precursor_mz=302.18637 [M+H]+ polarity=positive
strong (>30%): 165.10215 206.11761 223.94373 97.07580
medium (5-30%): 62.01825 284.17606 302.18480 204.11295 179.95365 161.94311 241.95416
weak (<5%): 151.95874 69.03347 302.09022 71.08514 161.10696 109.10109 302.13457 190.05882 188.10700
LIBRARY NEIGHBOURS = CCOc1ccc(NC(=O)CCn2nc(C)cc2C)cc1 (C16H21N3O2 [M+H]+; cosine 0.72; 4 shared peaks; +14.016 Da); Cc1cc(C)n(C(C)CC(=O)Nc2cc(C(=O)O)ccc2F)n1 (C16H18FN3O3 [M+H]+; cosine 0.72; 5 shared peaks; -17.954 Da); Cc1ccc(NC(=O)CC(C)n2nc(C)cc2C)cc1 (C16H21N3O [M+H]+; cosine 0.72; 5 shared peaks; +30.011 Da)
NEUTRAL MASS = 301.1790
CANDIDATE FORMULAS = C8H25FN7O2P (-0.1 ppm), C17H23N3O2 (+0.2 ppm), C9H25ClFN7O (-0.7 ppm), C10H23N9S (-2.1 ppm), C12H23F4N3O (+4.5 ppm); 9 CHNOPSFCl formulas within 5 ppm
FORMULA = C17H23N3O2
FRAGMENTS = 206.11761 C12H16NO2+, 165.10215 C9H13N2O+, 97.07580 C5H9N2+
SMILES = CCOc1ccc(NC(=O)CC(C)n2nc(C)cc2C)cc1
NAME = 3-(3,5-dimethyl-1H-pyrazol-1-yl)-N-(4-ethoxyphenyl)butanamide
INSTRUMENT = Orbitrap ID-X
COLLISION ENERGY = 20% (normalized)
